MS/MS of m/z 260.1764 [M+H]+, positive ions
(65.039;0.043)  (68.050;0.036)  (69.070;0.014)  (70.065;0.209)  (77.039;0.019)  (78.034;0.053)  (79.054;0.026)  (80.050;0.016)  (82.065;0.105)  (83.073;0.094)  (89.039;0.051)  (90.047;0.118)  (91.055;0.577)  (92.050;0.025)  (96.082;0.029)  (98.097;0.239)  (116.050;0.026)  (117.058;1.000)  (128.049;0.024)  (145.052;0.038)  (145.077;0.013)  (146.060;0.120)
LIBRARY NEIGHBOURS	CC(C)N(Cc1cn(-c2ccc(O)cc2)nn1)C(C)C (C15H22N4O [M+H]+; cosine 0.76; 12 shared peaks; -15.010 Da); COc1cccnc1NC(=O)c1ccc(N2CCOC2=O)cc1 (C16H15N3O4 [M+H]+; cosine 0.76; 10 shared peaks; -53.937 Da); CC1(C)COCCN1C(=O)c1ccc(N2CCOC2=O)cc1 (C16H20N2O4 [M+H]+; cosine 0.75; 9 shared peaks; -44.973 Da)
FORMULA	C15H21N3O
PRECURSOR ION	C15H22N3O+
GROUPS	amide; secondary amine; pyridine; piperidine
SMILES	CC1NCCCC1NC(=O)c1cccnc1C1CC1
INSTRUMENT	Bruker timsTOF Pro 2
COLLISION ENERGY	60 eV
CCS	164.9
